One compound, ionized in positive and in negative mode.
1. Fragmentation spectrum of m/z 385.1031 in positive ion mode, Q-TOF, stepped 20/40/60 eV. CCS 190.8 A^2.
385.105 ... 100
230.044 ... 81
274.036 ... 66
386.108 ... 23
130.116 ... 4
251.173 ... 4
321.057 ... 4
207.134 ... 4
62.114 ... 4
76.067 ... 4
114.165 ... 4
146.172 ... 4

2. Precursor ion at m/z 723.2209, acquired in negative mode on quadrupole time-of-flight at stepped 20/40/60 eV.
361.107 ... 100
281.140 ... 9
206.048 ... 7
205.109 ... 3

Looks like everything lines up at 362.1139 from 385.1031 as [M+Na]+; 362.1141 from 723.2209 as [2M-H]- neutral.
State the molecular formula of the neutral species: C17H19ClN4O3. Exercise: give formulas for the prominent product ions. from the [2M-H]- precursor, 361.107 C17H18ClN4O3-; 281.140 C16H17N4O-; 206.048 C10H9ClN3-; 205.109 C10H13N4O-. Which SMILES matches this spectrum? CCc1nc(C(=O)N2CCCCC2C(=O)O)nn1-c1ccccc1Cl. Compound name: (2R)-1-[1-(2-chlorophenyl)-5-ethyl-1H-1,2,4-triazole-3-carbonyl]piperidine-2-carboxylic acid.
